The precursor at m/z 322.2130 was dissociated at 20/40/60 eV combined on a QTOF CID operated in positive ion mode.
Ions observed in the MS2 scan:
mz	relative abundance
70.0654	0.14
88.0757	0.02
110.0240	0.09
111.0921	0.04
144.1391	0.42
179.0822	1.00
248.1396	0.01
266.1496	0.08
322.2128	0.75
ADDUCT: [M+H]+
FORMULA: C17H27N3O3
SMILES: Cc1nc(C(C)C)[nH]c(=O)c1C(=O)N1CCC(OCC(C)C)C1
